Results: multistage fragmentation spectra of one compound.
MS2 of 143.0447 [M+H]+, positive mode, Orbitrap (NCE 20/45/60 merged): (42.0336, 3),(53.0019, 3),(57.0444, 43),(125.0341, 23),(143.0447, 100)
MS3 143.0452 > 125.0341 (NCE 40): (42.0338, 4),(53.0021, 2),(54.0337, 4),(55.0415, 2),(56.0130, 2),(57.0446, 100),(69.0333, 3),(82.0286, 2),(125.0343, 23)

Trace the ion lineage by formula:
C5H7N2O3+ -(H2O)-> C5H5N2O2+
formula: C5H6N2O3
smiles: Cn1[nH]cc(C(=O)O)c1=O
